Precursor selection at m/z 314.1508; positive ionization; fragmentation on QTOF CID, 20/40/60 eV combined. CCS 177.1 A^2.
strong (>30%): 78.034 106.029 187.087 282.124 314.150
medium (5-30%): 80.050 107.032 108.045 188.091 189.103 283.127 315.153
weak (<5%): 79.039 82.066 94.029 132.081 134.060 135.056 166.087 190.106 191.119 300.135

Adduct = [M+H]+
Formula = C17H19N3O3
Smiles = COC(=O)c1cccn1C1CCN(C(=O)c2cccnc2)CC1
